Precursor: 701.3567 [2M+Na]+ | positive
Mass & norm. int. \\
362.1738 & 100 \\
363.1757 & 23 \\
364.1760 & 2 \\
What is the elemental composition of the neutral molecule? C21H25NO3. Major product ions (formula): 362.1738 C21H25NNaO3+. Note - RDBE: 10. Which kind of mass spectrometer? Bruker timsTOF Pro 2. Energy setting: 40 eV. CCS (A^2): 268.1.
